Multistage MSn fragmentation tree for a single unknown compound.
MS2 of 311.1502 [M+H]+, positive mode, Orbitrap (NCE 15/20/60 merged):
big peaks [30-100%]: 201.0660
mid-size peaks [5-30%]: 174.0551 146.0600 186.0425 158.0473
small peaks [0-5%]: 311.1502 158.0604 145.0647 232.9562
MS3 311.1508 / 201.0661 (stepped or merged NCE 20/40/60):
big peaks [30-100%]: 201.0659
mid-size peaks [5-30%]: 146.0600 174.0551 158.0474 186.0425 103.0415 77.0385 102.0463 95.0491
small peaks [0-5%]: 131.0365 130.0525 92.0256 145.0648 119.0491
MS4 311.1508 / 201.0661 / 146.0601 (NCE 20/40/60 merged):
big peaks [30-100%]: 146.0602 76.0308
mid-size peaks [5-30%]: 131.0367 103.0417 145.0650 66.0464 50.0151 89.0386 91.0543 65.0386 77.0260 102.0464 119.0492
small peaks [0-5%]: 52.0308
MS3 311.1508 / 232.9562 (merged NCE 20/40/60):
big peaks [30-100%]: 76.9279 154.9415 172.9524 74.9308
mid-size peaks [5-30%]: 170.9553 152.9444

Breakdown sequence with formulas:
C17H19N4O2+, minus C6H10N2 gives C11H9N2O2+, minus C2HNO gives C9H8NO+
Formula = C17H18N4O2
Smiles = COc1ccc(-c2[nH]ncc2C(=O)NCCn2cccc2)cc1
